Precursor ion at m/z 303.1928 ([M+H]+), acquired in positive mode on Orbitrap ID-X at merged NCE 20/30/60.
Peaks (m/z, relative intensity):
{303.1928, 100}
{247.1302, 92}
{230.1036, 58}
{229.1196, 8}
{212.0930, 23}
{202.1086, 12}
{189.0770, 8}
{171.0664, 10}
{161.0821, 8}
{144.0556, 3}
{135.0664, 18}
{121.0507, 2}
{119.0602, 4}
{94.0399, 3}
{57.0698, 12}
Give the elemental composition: C15H22N6O. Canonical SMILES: Cc1nnc2c(N3CCC(C(=O)NC(C)(C)C)C3)nccn12. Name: N-tert-butyl-1-{3-methyl-[1,2,4]triazolo[4,3-a]pyrazin-8-yl}pyrrolidine-3-carboxamide.
